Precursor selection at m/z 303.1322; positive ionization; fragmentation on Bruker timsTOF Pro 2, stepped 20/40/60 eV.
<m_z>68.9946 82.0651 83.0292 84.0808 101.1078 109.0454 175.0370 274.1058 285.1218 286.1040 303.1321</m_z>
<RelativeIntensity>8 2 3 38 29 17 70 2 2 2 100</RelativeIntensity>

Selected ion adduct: [M+H]+
What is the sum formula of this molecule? C14H17F3N2O2
Structure, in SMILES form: NCC1CCN(C(=O)Cc2ccc(OC(F)(F)F)cc2)C1
